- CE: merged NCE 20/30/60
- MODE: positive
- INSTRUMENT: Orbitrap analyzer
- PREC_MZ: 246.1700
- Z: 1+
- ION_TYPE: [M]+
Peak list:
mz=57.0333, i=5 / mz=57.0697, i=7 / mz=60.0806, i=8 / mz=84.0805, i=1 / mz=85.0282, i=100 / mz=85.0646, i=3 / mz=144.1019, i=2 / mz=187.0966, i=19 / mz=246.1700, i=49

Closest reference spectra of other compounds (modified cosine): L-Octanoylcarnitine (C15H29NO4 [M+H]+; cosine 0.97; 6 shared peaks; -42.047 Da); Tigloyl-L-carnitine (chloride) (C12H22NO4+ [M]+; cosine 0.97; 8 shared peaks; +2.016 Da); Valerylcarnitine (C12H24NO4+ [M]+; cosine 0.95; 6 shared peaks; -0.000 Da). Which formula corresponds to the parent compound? C12H24NO4+. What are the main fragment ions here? 187.0966 C9H15O4+, 85.0646 C5H9O+, 85.0282 C4H5O2+, 60.0806 C3H10N+, 57.0697 C4H9+, 57.0333 C3H5O+. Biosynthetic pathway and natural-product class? Fatty acids; Fatty esters. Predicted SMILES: CC(C)CC(=O)OC(CC(=O)O)C[N+](C)(C)C. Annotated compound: isovaleryl-l-carnitine.
